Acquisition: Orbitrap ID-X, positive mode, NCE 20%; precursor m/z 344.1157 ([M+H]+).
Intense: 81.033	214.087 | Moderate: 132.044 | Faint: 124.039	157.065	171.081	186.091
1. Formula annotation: C18H18ClN3O2
2. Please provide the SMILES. C(=O)(NCc1ccccc1)c1ccc(Cn2nc(C)c(Cl)c2C)o1
